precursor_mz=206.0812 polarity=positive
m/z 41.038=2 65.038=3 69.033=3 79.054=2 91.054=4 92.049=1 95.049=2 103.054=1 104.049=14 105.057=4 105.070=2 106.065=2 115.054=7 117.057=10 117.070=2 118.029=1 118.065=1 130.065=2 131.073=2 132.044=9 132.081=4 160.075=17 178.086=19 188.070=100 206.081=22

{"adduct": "[M+H]+", "formula": "C11H11NO3", "precursor_ion": "C11H12NO3+", "fragments": "188.070 C11H10NO2+; 178.086 C10H12NO2+; 160.075 C10H10NO+; 132.081 C9H10N+; 132.044 C8H6NO+; 117.057 C8H7N+; 115.054 C9H7+; 104.049 C7H6N+", "neutral_losses": "H2O (water) to 188.070; CO (carbon monoxide) to 178.086; CH2O2 (formic acid (or H2O + CO)) to 160.075", "name": "3-(2-oxopyrrolidin-1-yl)benzoic acid", "smiles": "O=C(O)c1cccc(N2CCCC2=O)c1", "instrument": "Orbitrap ID-X", "collision_energy": "stepped or merged NCE 20/30/60"}
